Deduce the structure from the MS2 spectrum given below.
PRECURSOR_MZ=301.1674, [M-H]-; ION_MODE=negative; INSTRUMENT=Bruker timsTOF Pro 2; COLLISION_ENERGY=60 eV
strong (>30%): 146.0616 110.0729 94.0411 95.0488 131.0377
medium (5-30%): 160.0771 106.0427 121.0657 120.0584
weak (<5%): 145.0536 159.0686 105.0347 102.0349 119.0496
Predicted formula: C16H22N4O2
Which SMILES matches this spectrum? c1(CC)cc(C(=O)NCCn2cnnc2C(C)C)ccc1O
